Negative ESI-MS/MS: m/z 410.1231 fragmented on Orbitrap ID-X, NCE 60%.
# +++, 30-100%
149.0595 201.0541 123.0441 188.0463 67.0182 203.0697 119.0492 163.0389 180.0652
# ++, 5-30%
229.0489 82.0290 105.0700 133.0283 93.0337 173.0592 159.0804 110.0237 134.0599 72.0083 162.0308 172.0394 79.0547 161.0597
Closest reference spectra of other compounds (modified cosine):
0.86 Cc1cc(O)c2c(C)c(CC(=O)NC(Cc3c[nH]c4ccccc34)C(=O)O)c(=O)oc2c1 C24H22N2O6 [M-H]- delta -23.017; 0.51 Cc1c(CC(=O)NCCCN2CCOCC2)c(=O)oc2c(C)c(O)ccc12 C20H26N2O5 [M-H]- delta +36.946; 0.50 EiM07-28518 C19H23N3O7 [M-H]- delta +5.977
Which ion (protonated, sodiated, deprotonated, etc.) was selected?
[M-H]-
Candidate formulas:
C16H30NO5PS2 (+0.2 ppm), C24H15F2N5 (+2.0 ppm), C16H28ClFN3O2PS (-2.1 ppm), C22H21NO7 (-3.5 ppm), C14H21F3N5O4P (+5.0 ppm); 81 CHNOPSFCl formulas within 5 ppm
Write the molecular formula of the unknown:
C22H21NO7
Label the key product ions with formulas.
203.0697 C12H11O3-; 201.0541 C12H9O3-; 188.0463 C11H8O3-; 149.0595 C9H9O2-; 119.0492 C8H7O-
Name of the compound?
EiM07-29502
Write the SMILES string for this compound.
Cc1cc(O)c2c(C)c(CC(=O)NC(Cc3ccc(O)cc3)C(=O)O)c(=O)oc2c1
